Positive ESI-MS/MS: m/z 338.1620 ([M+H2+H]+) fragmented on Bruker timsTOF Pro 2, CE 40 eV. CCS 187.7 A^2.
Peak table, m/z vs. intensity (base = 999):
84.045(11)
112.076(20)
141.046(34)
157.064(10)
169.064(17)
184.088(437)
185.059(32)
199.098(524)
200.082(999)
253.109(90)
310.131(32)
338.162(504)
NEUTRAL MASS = 335.1401
PRECURSOR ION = C17H25ClN3O2+
FRAGMENTS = 310.131 C15H21ClN3O2+, 200.082 C11H10N3O+
NEUTRAL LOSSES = C2H4 (ethylene) to 310.131
FORMULA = C17H22ClN3O2
RDBE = 8
GROUPS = alcohol, tertiary amine, benzene ring, pyrimidine, aryl chloride
SMILES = CC1(C)CC(O)CCN(Cc2nc3ccc(Cl)cc3c(=O)[nH]2)C1
